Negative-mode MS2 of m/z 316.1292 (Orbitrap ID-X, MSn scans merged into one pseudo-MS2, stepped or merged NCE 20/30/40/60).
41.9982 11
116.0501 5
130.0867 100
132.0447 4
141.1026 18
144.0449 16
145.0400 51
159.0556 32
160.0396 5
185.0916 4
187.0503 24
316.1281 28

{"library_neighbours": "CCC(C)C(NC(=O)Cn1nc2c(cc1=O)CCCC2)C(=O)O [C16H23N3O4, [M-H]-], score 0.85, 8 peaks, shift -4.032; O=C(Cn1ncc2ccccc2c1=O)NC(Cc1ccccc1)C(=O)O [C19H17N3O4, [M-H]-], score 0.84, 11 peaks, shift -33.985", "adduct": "[M-H]-", "formula": "C16H19N3O4", "fragments": "187.0503 C10H7N2O2-, 159.0556 C9H7N2O-, 145.0400 C8H5N2O-, 144.0449 C9H6NO-, 130.0867 C6H12NO2-", "groups": "carboxylic acid; amide; benzene ring", "smiles": "CC(C)CC(NC(=O)Cn1ncc2ccccc2c1=O)C(=O)O"}
